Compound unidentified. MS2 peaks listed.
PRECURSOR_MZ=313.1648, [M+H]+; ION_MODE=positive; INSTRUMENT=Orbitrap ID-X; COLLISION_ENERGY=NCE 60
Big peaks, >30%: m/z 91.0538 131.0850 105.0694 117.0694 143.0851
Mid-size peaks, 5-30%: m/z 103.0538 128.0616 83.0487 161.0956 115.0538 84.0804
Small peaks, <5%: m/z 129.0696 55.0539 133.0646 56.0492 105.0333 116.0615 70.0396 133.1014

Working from [M+H]+: M = 313.1648 - 1.0073 = 312.1575 Da.
Accurate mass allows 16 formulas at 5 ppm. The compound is C17H20N4O2 (-3.5 ppm, 10 rings plus double bonds).
Peak-by-peak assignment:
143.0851 C11H11+, loss of C6H10N4O2
131.0850 C10H11+, loss of C7H10N4O2
128.0616 C10H8+, loss of C7H13N4O2
117.0694 C9H9+, loss of C8H12N4O2
105.0694 C8H9+, loss of C9H12N4O2
103.0538 C8H7+, loss of C9H14N4O2
91.0538 C7H7+, loss of C10H14N4O2
Compound: O=C(N1CC(n2nccn2)C1)C1(c2ccccc2)CCOCC1; Formula: C17H20N4O2
